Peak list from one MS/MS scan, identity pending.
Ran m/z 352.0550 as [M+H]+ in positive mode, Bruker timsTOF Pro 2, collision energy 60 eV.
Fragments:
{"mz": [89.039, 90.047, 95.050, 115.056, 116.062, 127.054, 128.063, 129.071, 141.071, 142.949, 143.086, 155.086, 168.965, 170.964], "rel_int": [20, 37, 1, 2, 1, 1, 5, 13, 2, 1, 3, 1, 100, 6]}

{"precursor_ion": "C16H19BrNO3+", "fragments": "168.965 C7H6Br+; 90.047 C7H6+; 89.039 C7H5+", "formula": "C16H18BrNO3", "groups": "carboxylic acid; amide; benzene ring; aryl bromide", "smiles": "C1(C(=O)N(CCC(=O)O)Cc2cccc(Br)c2)CC12CC2"}
